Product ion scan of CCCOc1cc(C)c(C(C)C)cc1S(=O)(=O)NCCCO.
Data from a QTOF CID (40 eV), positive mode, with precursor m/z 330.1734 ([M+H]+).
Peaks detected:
MZ=105.071|INT=276
MZ=119.087|INT=197
MZ=120.094|INT=438
MZ=121.066|INT=237
MZ=139.022|INT=263
MZ=148.089|INT=175
MZ=149.096|INT=366
MZ=151.058|INT=241
MZ=153.038|INT=190
MZ=182.040|INT=865
MZ=193.069|INT=251
MZ=197.064|INT=1000
